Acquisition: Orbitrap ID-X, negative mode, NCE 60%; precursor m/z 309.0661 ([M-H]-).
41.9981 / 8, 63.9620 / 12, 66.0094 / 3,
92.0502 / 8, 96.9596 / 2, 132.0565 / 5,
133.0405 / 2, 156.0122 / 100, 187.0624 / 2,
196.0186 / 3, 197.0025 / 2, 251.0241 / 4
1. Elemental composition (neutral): C12H14N4O4S
2. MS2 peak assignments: 251.0241 C9H7N4O3S-; 156.0122 C6H6NO2S-; 92.0502 C6H6N-; 63.9620 O2S-
3. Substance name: Sulfadoxine
4. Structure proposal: COc1ncnc(NS(=O)(=O)c2ccc(N)cc2)c1OC
